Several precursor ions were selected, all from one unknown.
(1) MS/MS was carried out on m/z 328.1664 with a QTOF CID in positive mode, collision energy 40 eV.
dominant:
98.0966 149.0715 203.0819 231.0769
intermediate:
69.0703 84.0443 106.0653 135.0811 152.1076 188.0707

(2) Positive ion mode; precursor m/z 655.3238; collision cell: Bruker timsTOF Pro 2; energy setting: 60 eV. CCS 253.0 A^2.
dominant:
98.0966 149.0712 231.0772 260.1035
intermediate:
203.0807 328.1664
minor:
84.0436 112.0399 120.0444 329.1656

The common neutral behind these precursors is 327.1591 from 328.1664 as [M+H]+, 327.1583 from 655.3238 as [2M+H]+.
{"formula": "C18H21N3O3", "fragments": "from the [M+H]+ precursor, 231.0769 C12H11N2O3+; 203.0819 C11H11N2O2+; 149.0715 C8H9N2O+; 106.0653 C7H8N+; 98.0966 C6H12N+", "smiles": "O=C1NCc2ccc(NC(=O)C3CC(=O)N(C4CCCC4)C3)cc21"}
